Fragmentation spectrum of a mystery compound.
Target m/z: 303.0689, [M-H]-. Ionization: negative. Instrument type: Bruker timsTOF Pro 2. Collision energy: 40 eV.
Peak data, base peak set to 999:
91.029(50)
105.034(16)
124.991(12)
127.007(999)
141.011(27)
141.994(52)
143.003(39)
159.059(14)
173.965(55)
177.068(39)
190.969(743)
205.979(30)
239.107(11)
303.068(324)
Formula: C11H17ClN4O2S. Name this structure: 2-amino-5-chloro-N-[(piperidin-2-yl)methyl]pyridine-3-sulfonamide. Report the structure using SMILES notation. Nc1ncc(Cl)cc1S(=O)(=O)NCC1CCCCN1.
